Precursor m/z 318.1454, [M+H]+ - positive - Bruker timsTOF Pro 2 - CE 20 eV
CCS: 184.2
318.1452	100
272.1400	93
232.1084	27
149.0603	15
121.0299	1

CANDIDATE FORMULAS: C9H25ClN5O3P (-0.7 ppm), C10H25Cl2N5O2 (-1.3 ppm), C16H19N3O4 (+1.8 ppm), C10H24ClN3O6 (+8.7 ppm); 41 CHNOPSFCl formulas within 10 ppm
FORMULA: C16H19N3O4
RDBE: 9
SMILES: C(C)Oc1ccc(C(=O)Nc2cnn(C(C)(C)C(=O)O)c2)cc1
